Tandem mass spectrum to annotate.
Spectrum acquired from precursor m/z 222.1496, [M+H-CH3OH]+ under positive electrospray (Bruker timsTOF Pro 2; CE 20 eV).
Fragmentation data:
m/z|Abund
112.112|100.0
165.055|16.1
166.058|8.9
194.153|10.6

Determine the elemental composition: C14H23NO3. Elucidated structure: COC(=O)C1(NC(=O)C2CCC2)CCC(C)CC1.
